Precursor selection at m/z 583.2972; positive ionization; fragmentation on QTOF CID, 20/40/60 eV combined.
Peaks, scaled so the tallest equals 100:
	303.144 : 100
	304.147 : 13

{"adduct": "[2M+Na]+", "formula": "C13H20N4O3"}
